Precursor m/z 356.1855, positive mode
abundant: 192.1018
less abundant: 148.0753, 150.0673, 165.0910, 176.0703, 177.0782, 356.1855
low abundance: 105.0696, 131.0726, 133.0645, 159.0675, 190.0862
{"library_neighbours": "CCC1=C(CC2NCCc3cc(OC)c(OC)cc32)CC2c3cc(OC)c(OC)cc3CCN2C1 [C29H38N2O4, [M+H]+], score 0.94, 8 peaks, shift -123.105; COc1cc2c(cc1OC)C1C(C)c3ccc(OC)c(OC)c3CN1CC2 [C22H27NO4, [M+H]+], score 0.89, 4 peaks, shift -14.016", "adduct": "[M+H]+", "formula": "C21H25NO4", "rdbe": "10", "smiles": "COc1cc2c(cc1OC)C1Cc3ccc(OC)c(OC)c3CN1CC2", "name": "Rotundine", "reported_from": "Corydalis cava, Stephania venosa, Corydalis yanhusuo, Corydalis pallida and others", "instrument": "Orbitrap ID-X", "collision_energy": "stepped or merged NCE 20/45/60"}
